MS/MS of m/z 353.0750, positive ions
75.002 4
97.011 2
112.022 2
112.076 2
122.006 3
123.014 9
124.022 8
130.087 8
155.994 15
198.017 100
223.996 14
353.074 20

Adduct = [M+H]+
Neutral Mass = 352.0664
Formula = C14H16N4O3S2
Precursor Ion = C14H17N4O3S2+
Smiles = Cc1ccsc1-c1nsc(NC(=O)NC2CCC(C(=O)O)C2)n1
Instrument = Bruker timsTOF Pro 2
Collision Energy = 20/40/60 eV combined
Ccs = 183.9
